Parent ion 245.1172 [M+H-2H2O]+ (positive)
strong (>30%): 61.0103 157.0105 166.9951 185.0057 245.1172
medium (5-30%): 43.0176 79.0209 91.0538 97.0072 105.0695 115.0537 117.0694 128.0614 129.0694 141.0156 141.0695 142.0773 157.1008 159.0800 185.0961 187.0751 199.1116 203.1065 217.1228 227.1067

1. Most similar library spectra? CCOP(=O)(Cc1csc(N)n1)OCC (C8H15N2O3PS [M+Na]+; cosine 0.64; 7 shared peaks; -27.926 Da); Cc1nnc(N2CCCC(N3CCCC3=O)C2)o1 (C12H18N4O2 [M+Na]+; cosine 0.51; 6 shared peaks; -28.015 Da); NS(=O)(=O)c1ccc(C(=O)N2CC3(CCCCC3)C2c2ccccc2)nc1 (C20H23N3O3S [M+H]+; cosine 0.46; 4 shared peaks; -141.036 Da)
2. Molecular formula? C15H20O5
3. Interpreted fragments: 227.1067 C15H15O2+; 217.1228 C14H17O2+; 199.1116 C14H15O+; 187.0751 C12H11O2+; 159.0800 C11H11O+; 129.0694 C10H9+; 128.0614 C10H8+; 43.0176 C2H3O+
4. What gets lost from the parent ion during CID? H2O (water) to 227.1067, CO (carbon monoxide) to 217.1228, CH2O2 (formic acid (or H2O + CO)) to 199.1116
5. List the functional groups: lactone
6. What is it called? Artemisitene
7. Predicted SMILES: C=C1C(=O)OC2OC3(C)CCC4C(C)CCC1C24OO3
8. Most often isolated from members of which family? Asteraceae
9. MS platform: Orbitrap ID-X
10. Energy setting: stepped or merged NCE 20/30/60
